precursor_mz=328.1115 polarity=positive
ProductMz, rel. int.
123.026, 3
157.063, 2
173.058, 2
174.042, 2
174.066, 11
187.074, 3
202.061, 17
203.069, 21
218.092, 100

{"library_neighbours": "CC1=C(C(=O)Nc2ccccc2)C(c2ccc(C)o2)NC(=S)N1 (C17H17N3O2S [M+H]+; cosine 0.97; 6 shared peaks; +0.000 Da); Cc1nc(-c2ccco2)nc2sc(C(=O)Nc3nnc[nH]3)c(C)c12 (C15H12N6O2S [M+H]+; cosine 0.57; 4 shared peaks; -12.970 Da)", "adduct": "[M+H]+", "formula": "C17H17N3O2S", "smiles": "COc1cc2ncnc(N3CCc4sccc4C3)c2cc1OC", "instrument": "Orbitrap ID-X", "collision_energy": "NCE 60%"}
